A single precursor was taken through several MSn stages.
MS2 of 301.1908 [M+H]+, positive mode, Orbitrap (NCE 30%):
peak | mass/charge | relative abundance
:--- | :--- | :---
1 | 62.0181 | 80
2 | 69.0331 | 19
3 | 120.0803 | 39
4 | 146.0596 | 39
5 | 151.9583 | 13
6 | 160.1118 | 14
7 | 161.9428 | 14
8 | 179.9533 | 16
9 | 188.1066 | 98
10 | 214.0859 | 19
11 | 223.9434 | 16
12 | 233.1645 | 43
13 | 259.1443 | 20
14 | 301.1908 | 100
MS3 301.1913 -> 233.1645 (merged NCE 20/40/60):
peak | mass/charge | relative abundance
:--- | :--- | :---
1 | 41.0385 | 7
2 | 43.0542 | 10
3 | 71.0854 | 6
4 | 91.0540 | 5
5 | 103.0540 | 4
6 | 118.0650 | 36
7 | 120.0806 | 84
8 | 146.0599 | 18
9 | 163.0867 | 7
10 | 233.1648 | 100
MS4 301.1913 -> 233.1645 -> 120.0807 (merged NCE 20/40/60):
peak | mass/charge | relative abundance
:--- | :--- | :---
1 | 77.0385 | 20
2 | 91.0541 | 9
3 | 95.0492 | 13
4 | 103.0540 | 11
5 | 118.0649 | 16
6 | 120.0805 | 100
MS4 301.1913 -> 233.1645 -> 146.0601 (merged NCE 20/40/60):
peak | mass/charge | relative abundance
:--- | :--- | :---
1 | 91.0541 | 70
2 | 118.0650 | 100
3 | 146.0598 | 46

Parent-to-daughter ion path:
C18H25N2O2+ -(C4H4O)-> C14H21N2O+ -(C6H11NO)-> C8H10N+
C18H25N2O2+ -(C4H4O)-> C14H21N2O+ -(C5H13N)-> C9H8NO+
formula	C18H24N2O2
smiles	CC(C)CCNC(=O)c1cccc2c1CCN2C(=O)C1CC1
name	1-CYCLOPROPANECARBONYL-N-(3-METHYLBUTYL)-2,3-DIHYDRO-1H-INDOLE-4-CARBOXAMIDE
